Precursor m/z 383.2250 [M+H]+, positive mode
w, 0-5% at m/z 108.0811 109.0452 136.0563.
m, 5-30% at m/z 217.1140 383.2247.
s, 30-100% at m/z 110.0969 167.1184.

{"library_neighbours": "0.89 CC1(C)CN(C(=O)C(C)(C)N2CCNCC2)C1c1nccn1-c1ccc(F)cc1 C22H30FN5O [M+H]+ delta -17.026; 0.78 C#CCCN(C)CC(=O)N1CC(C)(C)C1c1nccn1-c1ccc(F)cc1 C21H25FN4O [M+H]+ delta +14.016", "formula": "C22H27FN4O", "fragments": "217.1140 C13H14FN2+, 167.1184 C9H15N2O+, 110.0969 C7H12N+", "smiles": "CC1(C)CN(C(=O)C23CCCN2CCC3)C1c1nccn1-c1ccc(F)cc1", "instrument": "Bruker timsTOF Pro 2", "collision_energy": "20/40/60 eV combined", "ccs": "190.4"}
